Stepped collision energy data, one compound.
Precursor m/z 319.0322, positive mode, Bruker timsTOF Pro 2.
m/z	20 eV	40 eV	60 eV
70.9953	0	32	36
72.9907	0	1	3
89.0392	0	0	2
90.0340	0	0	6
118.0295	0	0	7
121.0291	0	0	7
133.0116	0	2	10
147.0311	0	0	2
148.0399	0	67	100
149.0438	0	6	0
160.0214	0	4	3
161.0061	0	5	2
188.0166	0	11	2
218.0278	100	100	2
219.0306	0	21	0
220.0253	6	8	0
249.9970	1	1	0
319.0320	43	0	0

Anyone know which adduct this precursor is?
[M+H]+
Interpreted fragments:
218.0278 C11H8NO2S+, 188.0166 C10H6NOS+
Deduce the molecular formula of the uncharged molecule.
C13H10N4O2S2
Can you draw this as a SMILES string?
c1nnc(SCc2csc(-c3ccc4c(c3)OCO4)n2)[nH]1
